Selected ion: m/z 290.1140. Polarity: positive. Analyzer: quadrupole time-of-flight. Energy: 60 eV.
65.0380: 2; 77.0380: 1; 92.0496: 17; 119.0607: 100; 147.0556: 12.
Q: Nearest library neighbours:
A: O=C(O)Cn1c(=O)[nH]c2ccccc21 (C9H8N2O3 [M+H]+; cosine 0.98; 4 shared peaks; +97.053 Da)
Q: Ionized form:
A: [M+H]+
Q: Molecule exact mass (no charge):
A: 289.1063
Q: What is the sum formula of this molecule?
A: C14H15N3O4
Q: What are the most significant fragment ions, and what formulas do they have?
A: 147.0556 C8H7N2O+, 119.0607 C7H7N2+, 92.0496 C6H6N+
Q: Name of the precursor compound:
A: 2-[N-cyclopropyl-2-(2-oxo-2,3-dihydro-1H-1,3-benzodiazol-1-yl)acetamido]acetic acid
Q: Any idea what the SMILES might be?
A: O=C(O)CN(C(=O)Cn1c(=O)[nH]c2ccccc21)C1CC1
